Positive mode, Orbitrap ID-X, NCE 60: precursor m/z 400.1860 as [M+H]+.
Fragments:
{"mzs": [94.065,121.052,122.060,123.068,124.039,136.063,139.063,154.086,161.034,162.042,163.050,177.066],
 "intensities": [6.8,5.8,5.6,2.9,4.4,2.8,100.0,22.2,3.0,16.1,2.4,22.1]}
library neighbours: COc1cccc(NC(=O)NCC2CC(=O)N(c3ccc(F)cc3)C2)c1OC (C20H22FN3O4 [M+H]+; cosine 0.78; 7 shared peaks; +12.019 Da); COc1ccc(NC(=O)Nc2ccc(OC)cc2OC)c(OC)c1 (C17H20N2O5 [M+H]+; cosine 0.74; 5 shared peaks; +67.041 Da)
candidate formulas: C11H23F2N9O5 (-0.7 ppm), C21H25N3O5 (-1.7 ppm), C17H21F4N7 (-1.8 ppm), C20H31FNO2PS (-2.5 ppm), C14H31ClN5O4P (-3.7 ppm); 45 CHNOPSFCl formulas within 5 ppm
formula: C21H25N3O5
fragments: 177.066 C9H9N2O2+, 154.086 C8H12NO2+, 139.063 C7H9NO2+
smiles: COc1cccc(NC(=O)Nc2ccc3c(c2)N(C)C(=O)C(C)(C)CO3)c1OC
